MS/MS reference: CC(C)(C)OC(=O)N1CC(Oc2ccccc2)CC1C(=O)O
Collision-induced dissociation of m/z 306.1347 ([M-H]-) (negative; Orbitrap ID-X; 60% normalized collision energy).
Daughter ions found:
# large (> 30 %)
93.0345 [C6H5O-]
# medium (5–30 %)
57.0344 [C3H5O-] 73.0657 [C4H9O-] 66.0347 [C4H4N-]
# small (≤ 5 %)
41.9983 [CNO-]
